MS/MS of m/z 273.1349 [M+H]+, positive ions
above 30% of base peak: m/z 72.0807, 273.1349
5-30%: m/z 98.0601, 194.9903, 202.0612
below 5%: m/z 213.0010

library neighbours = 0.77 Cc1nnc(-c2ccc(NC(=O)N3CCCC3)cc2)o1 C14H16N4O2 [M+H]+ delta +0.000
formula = C14H16N4O2
rdbe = 9
instrument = Orbitrap ID-X
collision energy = NCE 20%
